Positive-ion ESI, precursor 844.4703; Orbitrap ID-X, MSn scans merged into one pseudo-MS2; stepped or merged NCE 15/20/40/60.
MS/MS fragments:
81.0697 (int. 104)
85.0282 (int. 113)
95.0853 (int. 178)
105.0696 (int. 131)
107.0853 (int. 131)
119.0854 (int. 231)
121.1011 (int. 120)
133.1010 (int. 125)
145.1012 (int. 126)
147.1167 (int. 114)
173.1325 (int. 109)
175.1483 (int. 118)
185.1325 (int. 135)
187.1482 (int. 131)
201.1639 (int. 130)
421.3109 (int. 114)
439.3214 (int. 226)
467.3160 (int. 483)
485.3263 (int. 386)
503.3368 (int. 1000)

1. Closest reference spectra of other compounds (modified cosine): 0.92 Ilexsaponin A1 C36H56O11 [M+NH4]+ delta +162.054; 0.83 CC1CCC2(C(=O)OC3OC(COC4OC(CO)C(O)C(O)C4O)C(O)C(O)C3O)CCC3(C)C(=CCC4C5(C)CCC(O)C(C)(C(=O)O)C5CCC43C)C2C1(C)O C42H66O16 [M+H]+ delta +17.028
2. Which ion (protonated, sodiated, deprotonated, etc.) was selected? [M+NH4]+
3. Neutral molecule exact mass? 826.4351
4. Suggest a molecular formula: C42H66O16
5. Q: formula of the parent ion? C42H70NO16+
6. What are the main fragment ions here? 503.3368 C30H47O6+; 485.3263 C30H45O5+; 467.3160 C30H43O4+
7. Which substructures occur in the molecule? carboxylic acid, ester, alcohol, glycoside
8. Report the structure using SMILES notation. CC1(C)CCC2(C(=O)OC3OC(COC4OC(CO)C(O)C(O)C4O)C(O)C(O)C3O)CCC3(C)C(=CCC4C5(C)CCC(O)C(C)(C(=O)O)C5CCC43C)C2C1O
